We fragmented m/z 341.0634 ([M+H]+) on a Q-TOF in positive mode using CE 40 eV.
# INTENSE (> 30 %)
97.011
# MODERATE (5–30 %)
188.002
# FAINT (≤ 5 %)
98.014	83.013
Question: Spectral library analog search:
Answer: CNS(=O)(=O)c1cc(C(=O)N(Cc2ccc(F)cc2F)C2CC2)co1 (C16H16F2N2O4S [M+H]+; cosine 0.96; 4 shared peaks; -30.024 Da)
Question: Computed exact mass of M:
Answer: 340.0551
Question: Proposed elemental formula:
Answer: C14H16N2O4S2
Question: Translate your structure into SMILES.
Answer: s1ccc(CN(C(=O)c2coc(S(=O)(=O)NC)c2)C2CC2)c1
